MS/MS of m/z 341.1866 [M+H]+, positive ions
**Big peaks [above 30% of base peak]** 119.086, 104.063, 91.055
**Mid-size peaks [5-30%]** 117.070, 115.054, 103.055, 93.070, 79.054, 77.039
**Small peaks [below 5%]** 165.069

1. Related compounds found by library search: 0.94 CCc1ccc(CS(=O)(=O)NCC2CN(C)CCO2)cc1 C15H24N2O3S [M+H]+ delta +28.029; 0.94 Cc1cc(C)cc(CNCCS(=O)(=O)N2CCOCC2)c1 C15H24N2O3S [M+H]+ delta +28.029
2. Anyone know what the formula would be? C20H24N2O3
3. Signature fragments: 91.055 = benzyl/tropylium; 77.039 = phenyl
4. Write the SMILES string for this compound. CCc1ccc(CN(C)C(=O)CNC(=O)COc2ccccc2)cc1
5. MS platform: Bruker timsTOF Pro 2
6. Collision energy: 60 eV
7. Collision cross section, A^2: 192.0
